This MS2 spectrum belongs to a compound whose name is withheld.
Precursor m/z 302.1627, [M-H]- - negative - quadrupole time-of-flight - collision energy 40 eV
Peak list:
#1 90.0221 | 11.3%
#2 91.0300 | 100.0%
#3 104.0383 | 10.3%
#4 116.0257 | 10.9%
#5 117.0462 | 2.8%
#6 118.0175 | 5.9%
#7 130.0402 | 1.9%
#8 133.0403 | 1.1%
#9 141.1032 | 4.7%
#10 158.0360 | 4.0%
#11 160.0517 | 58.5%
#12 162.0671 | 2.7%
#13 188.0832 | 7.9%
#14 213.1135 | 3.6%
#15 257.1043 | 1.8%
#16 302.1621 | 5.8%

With [M-H]- as the ion type, we get M = 302.1627 + 1.0073 = 303.1700.
The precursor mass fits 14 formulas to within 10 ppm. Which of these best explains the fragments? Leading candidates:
C15H21N5O2 +1.5 ppm, 100%
C12H22FN5O3 -2.3 ppm, 59%
C13H26N3O3P -4.0 ppm, 61%
C10H22ClN9 +4.3 ppm, 90%
C13H20F3N5 +9.6 ppm, 90%
The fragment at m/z 213.1135 argues against C10H22ClN9, since only C15H21N5O2 gives a fit, namely C12H13N4-.
In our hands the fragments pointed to C15H21N5O2: +1.5 ppm, RDBE 8.
Can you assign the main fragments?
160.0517 C8H6N3O-, loss of C7H14N2O
116.0257 C6H2N3-, loss of C9H18N2O2
104.0383 C6H4N2-, loss of C9H16N3O2
91.0300 C5H3N2-, loss of C10H17N3O2
90.0221 C5H2N2-, loss of C10H18N3O2
The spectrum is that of 4-(4-cyano-1H-pyrrole-2-carbonyl)-N,N,3,3-tetramethylpiperazine-1-carboxamide, C15H21N5O2, SMILES CN(C)C(=O)N1CCN(C(=O)c2cc(C#N)c[nH]2)C(C)(C)C1.
